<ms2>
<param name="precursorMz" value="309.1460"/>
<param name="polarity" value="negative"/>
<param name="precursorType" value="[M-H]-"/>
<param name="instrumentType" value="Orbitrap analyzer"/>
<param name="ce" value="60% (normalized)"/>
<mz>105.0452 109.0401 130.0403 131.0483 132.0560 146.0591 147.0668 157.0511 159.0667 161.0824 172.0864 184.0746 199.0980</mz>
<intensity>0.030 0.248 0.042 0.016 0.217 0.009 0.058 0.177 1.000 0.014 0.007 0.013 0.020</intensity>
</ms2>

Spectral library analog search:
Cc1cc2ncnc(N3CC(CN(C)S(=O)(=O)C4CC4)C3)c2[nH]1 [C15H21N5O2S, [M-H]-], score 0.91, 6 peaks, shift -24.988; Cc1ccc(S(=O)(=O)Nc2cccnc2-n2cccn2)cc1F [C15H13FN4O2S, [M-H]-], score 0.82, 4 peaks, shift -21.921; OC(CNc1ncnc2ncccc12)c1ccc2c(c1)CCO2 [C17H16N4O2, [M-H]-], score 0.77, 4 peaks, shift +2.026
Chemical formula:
C16H18N6O
Write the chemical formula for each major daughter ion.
159.0667 C8H7N4-, 157.0511 C8H5N4-, 147.0668 C7H7N4-, 132.0560 C7H6N3-, 109.0401 C5H5N2O-
Report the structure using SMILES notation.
Cc1ccc(=O)n(CC2CN(c3ncnc4cc(C)[nH]c34)C2)n1
